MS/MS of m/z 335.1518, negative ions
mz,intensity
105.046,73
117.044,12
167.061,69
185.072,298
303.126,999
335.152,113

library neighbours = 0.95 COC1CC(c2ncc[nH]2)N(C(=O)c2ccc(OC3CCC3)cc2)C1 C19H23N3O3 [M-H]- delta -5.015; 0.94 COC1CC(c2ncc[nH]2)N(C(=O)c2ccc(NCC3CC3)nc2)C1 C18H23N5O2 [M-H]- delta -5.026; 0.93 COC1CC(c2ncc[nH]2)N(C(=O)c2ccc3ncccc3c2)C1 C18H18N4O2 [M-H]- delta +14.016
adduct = [M-H]-
candidate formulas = C12H25F4N2O2P (+0.3 ppm), C19H20N4O2 (+1.3 ppm), C16H30ClO3P (-9.0 ppm); 45 CHNOPSFCl formulas within 10 ppm
formula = C19H20N4O2
rdbe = 12
groups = amide, methoxy, benzene ring, pyridine, pyrrolidine, imidazole
smiles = C1C(OC)CN(C(=O)c2ccc3nccc(C)c3c2)C1c1ncc[nH]1
instrument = Bruker timsTOF Pro 2
collision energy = 20 eV
ccs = 179.8
